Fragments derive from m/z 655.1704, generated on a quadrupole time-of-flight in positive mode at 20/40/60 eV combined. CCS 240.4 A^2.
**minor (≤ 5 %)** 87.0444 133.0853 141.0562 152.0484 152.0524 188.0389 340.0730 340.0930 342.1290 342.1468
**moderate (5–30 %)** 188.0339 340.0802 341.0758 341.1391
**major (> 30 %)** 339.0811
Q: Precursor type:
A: [2M+Na]+
Q: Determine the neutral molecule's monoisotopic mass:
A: 316.0915
Q: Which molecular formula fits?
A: C13H20N2O3S2
Q: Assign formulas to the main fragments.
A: 339.0811 C13H20N2NaO3S2+, 188.0389 C7H10NO3S+
Q: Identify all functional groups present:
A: amide, sulfone, thiazole
Q: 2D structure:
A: c1(C)nc2c(s1)C(N(C)C(=O)C(C)S(C)(=O)=O)CCC2
Q: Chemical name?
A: 2-methanesulfonyl-N-methyl-N-(2-methyl-4,5,6,7-tetrahydro-1,3-benzothiazol-7-yl)propanamide
